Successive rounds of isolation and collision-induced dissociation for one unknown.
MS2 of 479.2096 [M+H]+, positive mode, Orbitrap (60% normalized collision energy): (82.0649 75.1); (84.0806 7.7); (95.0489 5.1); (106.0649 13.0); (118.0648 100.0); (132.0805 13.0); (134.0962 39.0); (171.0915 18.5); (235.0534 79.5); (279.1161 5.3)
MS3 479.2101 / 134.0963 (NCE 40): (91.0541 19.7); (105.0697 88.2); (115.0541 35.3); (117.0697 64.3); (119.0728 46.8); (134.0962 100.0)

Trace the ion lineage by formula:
C26H31N4O3S+, minus C17H19N3O3S gives C9H12N+
{"formula": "C26H30N4O3S", "smiles": "Cc1nn(-c2ccccc2)c(C)c1S(=O)(=O)N1CCC(C(=O)N2CCc3ccccc3C2)CC1", "name": "2-{1-[(3,5-DIMETHYL-1-PHENYL-1H-PYRAZOL-4-YL)SULFONYL]PIPERIDINE-4-CARBONYL}-1,2,3,4-TETRAHYDROISOQUINOLINE"}
